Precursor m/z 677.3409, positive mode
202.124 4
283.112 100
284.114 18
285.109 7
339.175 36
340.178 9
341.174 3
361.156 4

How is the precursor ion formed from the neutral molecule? [2M+H]+
Candidate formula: C17H26N2O3S
Fragmentation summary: 202.124 C13H16NO+
What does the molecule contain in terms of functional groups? amide; sulfonamide; benzene ring; piperidine
Assigned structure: CC(C)(C)NS(=O)(=O)Cc1cccc(C(=O)N2CCCCC2)c1
Which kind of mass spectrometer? Bruker timsTOF Pro 2
Which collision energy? 40 eV
CCS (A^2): 251.8
